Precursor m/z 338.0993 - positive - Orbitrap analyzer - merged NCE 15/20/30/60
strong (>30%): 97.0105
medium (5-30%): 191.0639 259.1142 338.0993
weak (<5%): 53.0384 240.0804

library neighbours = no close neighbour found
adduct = [M+H]+
neutral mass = 337.0919
candidate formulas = C11H16FN3O8 (-0.4 ppm), C15H19N3O2S2 (+0.5 ppm), C10H14F3N7OS (-3.7 ppm); 43 CHNOPSFCl formulas within 5 ppm
formula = C15H19N3O2S2
fragments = 259.1142 C14H17N3S+; 97.0105 C5H5S+; 53.0384 C4H5+
smiles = CS(=O)(=O)c1ccc(N2CCN(Cc3cccs3)CC2)nc1
